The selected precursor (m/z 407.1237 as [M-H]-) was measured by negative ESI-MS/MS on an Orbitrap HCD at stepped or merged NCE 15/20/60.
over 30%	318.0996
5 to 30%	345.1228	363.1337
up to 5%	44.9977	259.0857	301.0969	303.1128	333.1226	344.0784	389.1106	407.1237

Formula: C22H20N2O6
Smiles: CCC1(O)C(=O)OCc2c1cc1n(c2=O)C(OCCO)c2cc3ccccc3nc2-1
